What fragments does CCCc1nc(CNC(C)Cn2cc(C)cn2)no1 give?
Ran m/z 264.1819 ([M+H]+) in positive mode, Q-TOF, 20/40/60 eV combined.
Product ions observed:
70.0662 (14%)[C4H8N+] 83.0613 (13%)[C4H7N2+]
85.0766 (3%)[C4H9N2+] 95.0613 (17%)[C5H7N2+]
112.0875 (36%)[C5H10N3+] 123.0922 (17%)[C7H11N2+]
152.1190 (100%)[C8H14N3+] 153.1027 (2%)[C8H13N2O+]
182.1293 (99%)[C9H16N3O+] 264.1824 (29%)[C13H22N5O+]
CCS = 163.9
